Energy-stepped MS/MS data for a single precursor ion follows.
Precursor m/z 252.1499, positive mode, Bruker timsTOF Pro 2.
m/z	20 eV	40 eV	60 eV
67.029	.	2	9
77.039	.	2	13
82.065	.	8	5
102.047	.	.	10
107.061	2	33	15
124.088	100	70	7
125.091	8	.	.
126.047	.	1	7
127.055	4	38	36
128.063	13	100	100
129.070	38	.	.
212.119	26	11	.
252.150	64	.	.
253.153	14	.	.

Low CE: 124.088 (C6H10N3+) most intense. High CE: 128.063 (C10H8+) most intense.
- Ionization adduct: [M+H]+
- Formula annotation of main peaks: 212.119 C13H14N3+; 129.070 C10H9+; 128.063 C10H8+; 127.055 C10H7+; 124.088 C6H10N3+; 107.061 C6H7N2+; 77.039 C6H5+
- What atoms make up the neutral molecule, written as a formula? C16H17N3
- Proposed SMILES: c1(C)cc(C)nc(NC(CC#C)c2ccccc2)n1
- Structure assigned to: 4,6-dimethyl-N-(1-phenylbut-3-yn-1-yl)pyrimidin-2-amine
